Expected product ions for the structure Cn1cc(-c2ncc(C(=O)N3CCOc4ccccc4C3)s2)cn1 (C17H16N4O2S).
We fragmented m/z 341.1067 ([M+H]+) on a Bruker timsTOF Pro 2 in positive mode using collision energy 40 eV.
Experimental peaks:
mz: [164.0279,235.0654,192.0229,125.0170,341.1070,166.0434,108.0558,133.0649,194.0384,105.0704,179.0519,148.0760,128.0168,200.0707,107.0496,208.0538,192.0541,131.0495,172.0758,139.0329]
RelativeIntensity: [1.00,0.86,0.56,0.49,0.41,0.31,0.18,0.18,0.16,0.14,0.14,0.12,0.10,0.10,0.08,0.06,0.05,0.05,0.03,0.03]
ann: ["C7H6N3S+","C10H11N4OS+","C8H6N3OS+","C5H5N2S+","C17H17N4O2S+","C7H8N3S+",null,"C9H9O+","C8H8N3OS+","C8H9+",null,"C9H10NO+",null,null,"C7H7O+",null,null,"C9H7O+",null,"C6H7N2S+"]
Ion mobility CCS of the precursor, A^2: 182.4
